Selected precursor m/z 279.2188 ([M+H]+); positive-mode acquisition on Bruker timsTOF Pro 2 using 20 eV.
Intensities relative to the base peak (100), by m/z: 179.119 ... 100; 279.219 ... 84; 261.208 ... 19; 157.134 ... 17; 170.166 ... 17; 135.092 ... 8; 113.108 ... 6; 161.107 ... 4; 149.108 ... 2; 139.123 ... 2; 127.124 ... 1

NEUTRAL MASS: 278.2107
PRECURSOR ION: C15H27N4O+
FRAGMENTS: 261.208 C15H25N4+; 179.119 C10H15N2O+; 170.166 C9H20N3+; 157.134 C8H17N2O+; 135.092 C8H11N2+
NEUTRAL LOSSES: H2O (water) to 261.208
FORMULA: C15H26N4O
RDBE: 5
GROUPS: alcohol, tertiary amine, aniline nitrogen, pyridine, piperazine
NAME: 1-[methyl(6-methylpyridin-2-yl)amino]-3-(4-methylpiperazin-1-yl)propan-2-ol
SMILES: n1c(C)cccc1N(C)CC(O)CN1CCN(C)CC1
